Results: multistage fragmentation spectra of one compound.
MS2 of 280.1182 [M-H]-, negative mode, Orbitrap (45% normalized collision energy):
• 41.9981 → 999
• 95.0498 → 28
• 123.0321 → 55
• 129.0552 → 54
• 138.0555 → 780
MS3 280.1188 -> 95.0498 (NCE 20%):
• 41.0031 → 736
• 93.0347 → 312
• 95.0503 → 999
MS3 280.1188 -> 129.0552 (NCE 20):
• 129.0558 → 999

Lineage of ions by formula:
C14H18NO5- -(C8H11NO4)-> C6H7O-
C14H18NO5- -(C8H9NO2)-> C6H9O3-
1. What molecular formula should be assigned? C14H19NO5
2. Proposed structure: Cc1cc(C(=O)NCC2(C(=O)O)CCOCC2)c(C)o1
